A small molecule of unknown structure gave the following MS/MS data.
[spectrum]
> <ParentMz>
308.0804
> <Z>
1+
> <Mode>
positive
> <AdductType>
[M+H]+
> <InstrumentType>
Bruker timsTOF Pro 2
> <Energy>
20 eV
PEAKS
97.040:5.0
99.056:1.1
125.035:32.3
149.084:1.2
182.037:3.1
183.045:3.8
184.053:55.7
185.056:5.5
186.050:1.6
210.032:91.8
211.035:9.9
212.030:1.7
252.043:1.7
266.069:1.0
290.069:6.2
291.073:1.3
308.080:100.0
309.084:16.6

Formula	C14H14ClN3O3
Name	1-(8-chloro-2-methyl-3,4-dihydro-2H-1,4-benzoxazin-4-yl)-2-(5-methyl-1,3,4-oxadiazol-2-yl)ethan-1-one
Smiles	Cc1nnc(CC(=O)N2CC(C)Oc3c(Cl)cccc32)o1
